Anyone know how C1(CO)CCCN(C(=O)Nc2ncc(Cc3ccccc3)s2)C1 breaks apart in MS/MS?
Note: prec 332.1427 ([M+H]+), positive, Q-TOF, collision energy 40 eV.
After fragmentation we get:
strong (>30%): 217.044 [C11H9N2OS+]
medium (5-30%): 88.040 91.055 [C7H7+] 98.097 [C6H12N+] 116.108 [C6H14NO+] 142.087 [C7H12NO2+] 191.065 [C10H11N2S+]
weak (<5%): 79.054 [C6H7+] 81.070 [C6H9+]
Collision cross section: 180.9
